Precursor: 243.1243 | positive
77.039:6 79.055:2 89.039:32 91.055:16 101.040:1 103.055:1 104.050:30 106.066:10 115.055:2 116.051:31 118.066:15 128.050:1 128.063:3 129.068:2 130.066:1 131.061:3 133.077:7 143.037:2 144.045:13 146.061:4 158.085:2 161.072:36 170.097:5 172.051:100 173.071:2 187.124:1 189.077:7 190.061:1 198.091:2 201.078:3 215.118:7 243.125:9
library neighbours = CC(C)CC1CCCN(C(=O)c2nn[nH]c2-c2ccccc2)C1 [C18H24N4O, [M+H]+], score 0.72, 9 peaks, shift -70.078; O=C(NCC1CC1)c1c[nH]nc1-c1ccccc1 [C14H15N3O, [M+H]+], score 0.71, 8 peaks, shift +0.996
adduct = [M+H]+
neutral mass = 242.1168
formula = C13H14N4O
precursor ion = C13H15N4O+
fragments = 189.077 C9H9N4O+; 172.051 C9H6N3O+; 77.039 C6H5+
diagnostic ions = 77.039 = phenyl
groups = amide; benzene ring
smiles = O=C(NCC1CC1)c1nn[nH]c1-c1ccccc1
name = N-(cyclopropylmethyl)-5-phenyl-1H-1,2,3-triazole-4-carboxamide
instrument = Bruker timsTOF Pro 2
collision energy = stepped 20/40/60 eV
ccs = 153.8
